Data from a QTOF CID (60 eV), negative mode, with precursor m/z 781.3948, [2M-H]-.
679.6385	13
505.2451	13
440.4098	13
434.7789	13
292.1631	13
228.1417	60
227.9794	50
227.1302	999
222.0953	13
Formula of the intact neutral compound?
C22H25N5O2
The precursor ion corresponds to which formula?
C44H49N10O4-
RDBE:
13
Annotated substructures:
alcohol; urea; benzene ring; piperidine
Any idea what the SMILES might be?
O=C(NCc1cccc(CO)c1)N1CCCC(c2n[nH]c(-c3ccccc3)n2)C1
